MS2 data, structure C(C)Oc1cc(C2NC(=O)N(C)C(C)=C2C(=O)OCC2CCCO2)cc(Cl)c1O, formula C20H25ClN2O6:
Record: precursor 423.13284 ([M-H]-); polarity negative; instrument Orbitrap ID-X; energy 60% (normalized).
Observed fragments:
141.98152 -- 100
170.00008 -- 91
222.03093 -- 51
186.05469 -- 51
351.08557 -- 37
154.98949 -- 29
250.02530 -- 24
240.06604 -- 22 (C14H10NO3-)
158.05983 -- 21
249.01802 -- 17
168.99211 -- 15
167.98421 -- 14
181.00497 -- 12
178.04176 -- 12
96.04526 -- 11 (C5H6NO-)
